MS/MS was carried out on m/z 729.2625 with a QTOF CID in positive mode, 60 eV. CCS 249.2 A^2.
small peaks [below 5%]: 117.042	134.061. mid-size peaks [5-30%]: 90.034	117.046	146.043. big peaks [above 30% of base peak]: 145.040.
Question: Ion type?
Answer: [2M+H]+
Question: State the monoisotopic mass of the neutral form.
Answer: 364.1284
Question: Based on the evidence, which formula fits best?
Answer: C18H16N6O3
Question: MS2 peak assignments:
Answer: 145.040 C8H5N2O+, 90.034 C6H4N+
Question: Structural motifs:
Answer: amide, benzene ring
Question: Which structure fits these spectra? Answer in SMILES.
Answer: C(=O)(NC)C1CN(C(=O)c2cccc(-n3cnnn3)c2)c2ccccc2O1
